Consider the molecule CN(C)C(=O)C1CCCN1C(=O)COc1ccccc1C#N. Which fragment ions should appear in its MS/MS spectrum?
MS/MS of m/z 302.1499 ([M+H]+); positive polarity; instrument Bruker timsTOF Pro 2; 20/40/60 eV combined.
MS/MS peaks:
70.0653, 14 | 77.0386, 6 | 82.0651, 17 | 83.0727, 6 | 102.0341, 16 | 104.0499, 10 | 111.0683, 6 | 130.0399, 3 | 132.0450, 27 | 201.1025, 4 | 229.0976, 100 | 257.0925, 5
Ion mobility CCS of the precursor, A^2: 164.7
